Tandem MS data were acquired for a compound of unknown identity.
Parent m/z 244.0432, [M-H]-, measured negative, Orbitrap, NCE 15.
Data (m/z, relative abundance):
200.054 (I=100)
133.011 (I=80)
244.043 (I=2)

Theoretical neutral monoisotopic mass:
245.0510
Exercise: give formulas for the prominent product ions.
200.054 C12H10NS-
m/z 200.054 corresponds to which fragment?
C12H10NS-
Neutral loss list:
CO2 (carbon dioxide) to 200.054
Proposed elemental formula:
C13H11NO2S
Which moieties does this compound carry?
carboxylic acid, benzene ring, thiazole
Can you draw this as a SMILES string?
C1(c2nc(-c3ccccc3)c(C(=O)O)s2)CC1
